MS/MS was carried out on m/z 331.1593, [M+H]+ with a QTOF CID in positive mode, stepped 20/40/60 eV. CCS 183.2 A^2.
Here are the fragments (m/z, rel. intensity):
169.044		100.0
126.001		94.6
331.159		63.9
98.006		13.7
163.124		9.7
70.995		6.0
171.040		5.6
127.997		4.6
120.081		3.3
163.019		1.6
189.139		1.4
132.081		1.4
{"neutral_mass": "330.1514", "precursor_ion": "C17H23N4OS+", "fragments": "169.044 C7H9N2OS+; 163.124 C10H15N2+; 126.001 C5H4NOS+; 120.081 C8H10N+; 98.006 C4H4NS+", "formula": "C17H22N4OS", "rdbe": "9", "groups": "amide, tertiary amine, aniline nitrogen, benzene ring, piperazine, thiazole", "smiles": "Cc1ncsc1C(=O)NCCN1CCN(c2ccccc2)CC1"}
